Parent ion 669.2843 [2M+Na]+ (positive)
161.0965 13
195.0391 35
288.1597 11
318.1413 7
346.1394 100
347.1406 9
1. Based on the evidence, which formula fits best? C15H21N3O5
2. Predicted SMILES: C12CCCCC1N(C(=O)COCc1nc(C)no1)C(C(=O)O)C2
3. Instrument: Bruker timsTOF Pro 2
4. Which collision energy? 60 eV
5. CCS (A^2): 250.7
